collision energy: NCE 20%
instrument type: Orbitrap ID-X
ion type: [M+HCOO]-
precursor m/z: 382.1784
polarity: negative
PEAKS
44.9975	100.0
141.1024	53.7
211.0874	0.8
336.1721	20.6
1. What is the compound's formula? C17H24FN3O3
2. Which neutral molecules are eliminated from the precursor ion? CH2O2 (formic acid from the adduct) to 336.1721
3. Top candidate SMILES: CCOc1ccc(CNC(=O)N2CCCC(C(=O)NC)C2)cc1F
